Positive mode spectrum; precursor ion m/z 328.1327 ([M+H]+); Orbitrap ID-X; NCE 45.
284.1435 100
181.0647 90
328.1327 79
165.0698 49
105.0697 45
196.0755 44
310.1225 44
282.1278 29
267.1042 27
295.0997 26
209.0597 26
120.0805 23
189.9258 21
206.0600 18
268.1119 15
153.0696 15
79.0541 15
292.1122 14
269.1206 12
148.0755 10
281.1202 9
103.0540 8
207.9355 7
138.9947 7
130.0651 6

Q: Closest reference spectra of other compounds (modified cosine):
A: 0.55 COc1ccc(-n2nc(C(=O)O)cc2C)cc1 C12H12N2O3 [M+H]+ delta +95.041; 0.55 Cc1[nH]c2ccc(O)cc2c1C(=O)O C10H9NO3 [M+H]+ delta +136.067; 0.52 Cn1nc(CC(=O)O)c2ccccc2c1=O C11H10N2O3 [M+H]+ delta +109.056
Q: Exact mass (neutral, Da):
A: 327.1259
Q: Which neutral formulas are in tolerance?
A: C14H18F5NO2 (-1.1 ppm), C22H17NO2 (-1.5 ppm), C11H19F2N3O6 (+3.8 ppm), C12H26NO5PS (-4.6 ppm); 25 CHNOPSFCl formulas within 5 ppm
Q: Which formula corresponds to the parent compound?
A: C22H17NO2
Q: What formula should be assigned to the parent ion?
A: C22H18NO2+
Q: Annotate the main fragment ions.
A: 310.1225 C22H16NO+, 295.0997 C21H13NO+, 284.1435 C21H18N+, 282.1278 C21H16N+, 267.1042 C20H13N+, 206.0600 C14H8NO+, 196.0755 C13H10NO+, 105.0697 C8H9+
Q: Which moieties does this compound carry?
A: benzene ring
Q: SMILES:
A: Cc1ccc(-n2c(=O)c3ccccc3c3ccccc3c2=O)c(C)c1
Q: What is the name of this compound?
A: 6-(2,4-dimethylphenyl)-5H-dibenzo[c,e]azepine-5,7(6H)-dione
